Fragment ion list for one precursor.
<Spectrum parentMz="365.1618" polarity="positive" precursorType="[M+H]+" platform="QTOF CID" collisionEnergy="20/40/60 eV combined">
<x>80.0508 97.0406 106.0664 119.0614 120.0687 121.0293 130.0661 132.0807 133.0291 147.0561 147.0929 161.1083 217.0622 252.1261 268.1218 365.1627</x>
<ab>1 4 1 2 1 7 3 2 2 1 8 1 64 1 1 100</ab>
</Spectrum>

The [M+H]+ assignment implies a neutral mass of 365.1618 - 1.0073 = 364.1545 Da.
80 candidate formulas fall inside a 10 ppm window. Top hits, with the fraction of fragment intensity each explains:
C17H21FN4O4 -0.4 ppm, 100%
C13H20N10OS +0.8 ppm, 100%
C18H25N2O4P -1.8 ppm, 100%
C20H20N4O3 +2.7 ppm, 100%
Tie-break: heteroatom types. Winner C20H20N4O3 (+2.7 ppm, RDBE 13); runner-up C17H21FN4O4 needs more element kinds.
Fragment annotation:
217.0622 C11H9N2O3+, loss of C9H12N2
147.0929 C9H11N2+, loss of C11H10N2O3
121.0293 C7H5O2+, loss of C13H16N4O
97.0406 C4H5N2O+, loss of C16H16N2O2
Solution: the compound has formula C20H20N4O3 and SMILES Cc1nc(COc2ccc(C(=O)N3CCCC3c3ccncc3)cc2)no1.
